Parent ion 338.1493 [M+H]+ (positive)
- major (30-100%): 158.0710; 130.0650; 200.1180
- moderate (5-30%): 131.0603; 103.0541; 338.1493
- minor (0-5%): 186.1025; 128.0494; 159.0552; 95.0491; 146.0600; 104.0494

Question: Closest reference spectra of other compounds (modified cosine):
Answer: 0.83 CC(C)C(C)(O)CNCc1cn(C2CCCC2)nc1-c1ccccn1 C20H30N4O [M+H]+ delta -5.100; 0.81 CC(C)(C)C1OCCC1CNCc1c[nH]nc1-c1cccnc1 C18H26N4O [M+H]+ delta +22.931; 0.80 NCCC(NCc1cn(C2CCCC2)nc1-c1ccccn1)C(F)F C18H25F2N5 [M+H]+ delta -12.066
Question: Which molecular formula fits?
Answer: C19H19N3O3
Question: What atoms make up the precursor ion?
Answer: C19H20N3O3+
Question: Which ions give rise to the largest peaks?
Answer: 200.1180 C12H14N3+, 186.1025 C11H12N3+, 158.0710 C9H8N3+
Question: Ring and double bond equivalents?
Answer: 12
Question: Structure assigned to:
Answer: Voxelotor
Question: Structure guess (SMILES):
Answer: CC(C)n1nccc1-c1ncccc1COc1cccc(O)c1C=O
Question: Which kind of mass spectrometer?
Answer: Orbitrap ID-X
Question: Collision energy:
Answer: merged NCE 15/20/30/60
